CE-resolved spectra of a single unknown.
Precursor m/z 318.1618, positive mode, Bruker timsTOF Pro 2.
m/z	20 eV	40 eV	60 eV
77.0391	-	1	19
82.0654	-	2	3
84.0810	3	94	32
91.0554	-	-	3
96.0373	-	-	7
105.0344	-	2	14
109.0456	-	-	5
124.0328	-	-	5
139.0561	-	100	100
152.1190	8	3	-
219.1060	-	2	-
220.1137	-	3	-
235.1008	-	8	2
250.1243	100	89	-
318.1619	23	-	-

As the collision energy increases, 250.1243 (C14H17FNO2+) gives way to 139.0561 (C8H8FO+) as the dominant ion.
What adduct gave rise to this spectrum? [M+H]+. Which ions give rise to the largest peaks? 250.1243 C14H17FNO2+, 139.0561 C8H8FO+, 84.0810 C5H10N+, 77.0391 C6H5+. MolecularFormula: C17H20FN3O2. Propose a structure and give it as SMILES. COc1ccc(CC(=O)N2CCCC2Cn2cccn2)cc1F.
